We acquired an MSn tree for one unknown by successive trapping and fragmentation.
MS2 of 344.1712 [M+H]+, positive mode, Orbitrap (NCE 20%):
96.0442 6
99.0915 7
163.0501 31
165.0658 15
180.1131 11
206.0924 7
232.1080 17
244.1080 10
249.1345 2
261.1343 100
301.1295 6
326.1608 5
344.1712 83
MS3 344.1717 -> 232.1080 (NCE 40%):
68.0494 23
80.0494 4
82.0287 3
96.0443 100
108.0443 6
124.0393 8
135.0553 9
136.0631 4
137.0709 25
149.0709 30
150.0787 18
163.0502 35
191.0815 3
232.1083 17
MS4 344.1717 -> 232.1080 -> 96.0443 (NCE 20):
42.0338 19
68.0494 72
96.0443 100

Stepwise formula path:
C17H22N5O3+ -(C5H8N2O)-> C12H14N3O2+ -(C7H8N2O)-> C5H6NO+
1. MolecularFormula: C17H21N5O3
2. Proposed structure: c1(C)cc(CN2CCN(C(=O)c3ccc(C(=O)NC)nc3)CC2)on1
